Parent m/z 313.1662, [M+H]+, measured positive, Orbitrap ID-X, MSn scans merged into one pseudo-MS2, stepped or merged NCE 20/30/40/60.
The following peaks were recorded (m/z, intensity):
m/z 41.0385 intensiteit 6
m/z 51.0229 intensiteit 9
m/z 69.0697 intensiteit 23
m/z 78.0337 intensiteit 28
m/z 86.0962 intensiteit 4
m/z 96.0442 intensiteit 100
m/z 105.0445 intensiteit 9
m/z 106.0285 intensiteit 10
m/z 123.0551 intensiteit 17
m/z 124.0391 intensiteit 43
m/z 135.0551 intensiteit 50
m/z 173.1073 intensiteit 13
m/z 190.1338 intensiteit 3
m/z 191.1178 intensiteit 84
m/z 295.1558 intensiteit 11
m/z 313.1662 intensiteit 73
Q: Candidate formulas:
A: C17H20N4O2 (+1.0 ppm), C12H23F3N4S (-2.0 ppm), C17H28OS2 (+2.5 ppm), C14H21FN4O3 (-2.7 ppm); 15 CHNOPSFCl formulas within 5 ppm
Q: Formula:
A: C17H20N4O2
Q: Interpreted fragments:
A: 295.1558 C17H19N4O+, 191.1178 C11H15N2O+, 173.1073 C11H13N2+, 135.0551 C7H7N2O+, 123.0551 C6H7N2O+, 96.0442 C5H6NO+, 78.0337 C5H4N+, 69.0697 C5H9+
Q: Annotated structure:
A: O=C(NCCCCCNC(=O)c1ccccn1)c1ccccn1
Q: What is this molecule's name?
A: N,N'-pentane-1,5-diyldipyridine-2-carboxamide
